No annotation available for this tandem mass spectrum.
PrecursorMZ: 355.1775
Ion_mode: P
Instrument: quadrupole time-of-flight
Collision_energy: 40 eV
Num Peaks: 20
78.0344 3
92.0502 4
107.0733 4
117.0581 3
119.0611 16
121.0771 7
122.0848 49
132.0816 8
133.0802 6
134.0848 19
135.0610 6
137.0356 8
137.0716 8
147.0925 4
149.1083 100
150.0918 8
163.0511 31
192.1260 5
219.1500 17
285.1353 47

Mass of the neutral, [M+H]+ basis: 355.1775 - 1.0073 = 354.1702 Da
Within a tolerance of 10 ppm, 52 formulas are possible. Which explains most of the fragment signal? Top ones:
C19H22N4O3 +2.9 ppm, 97%
C14H23ClN8O +5.3 ppm, 97%
C13H23N8O2P +5.8 ppm, 97%
C12H19FN10O2 +7.3 ppm, 98%
Candidate C19H22N4O3 preferred (+2.9 ppm, RDBE 11); candidates such as C12H19FN10O2 achieve the same coverage only with more heteroatom kinds.
Annotated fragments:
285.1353 C15H17N4O2+, loss of C4H6O
219.1500 C13H19N2O+, loss of C6H4N2O2
163.0511 C8H7N2O2+, loss of C11H16N2O
149.1083 C9H13N2+, loss of C10H10N2O3
137.0716 C7H9N2O+, loss of C12H14N2O2
134.0848 C8H10N2+, loss of C11H13N2O3
132.0816 C9H10N+, loss of C10H13N3O3
122.0848 C7H10N2+, loss of C12H13N2O3
119.0611 C7H7N2+, loss of C12H16N2O3
Substructure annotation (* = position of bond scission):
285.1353 *Nc1ccc(C)c(NCCn2c(=O)oc3cccnc32)c1
219.1500 *CCNc1cc(NC(=O)C(C)C)ccc1C
163.0511 *CCn1c(=O)oc2cccnc21
149.1083 *CCNc1cc(N*)ccc1C
Assigned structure Cc1ccc(NC(=O)C(C)C)cc1NCCn1c(=O)oc2cccnc21; molecular formula C19H22N4O3.
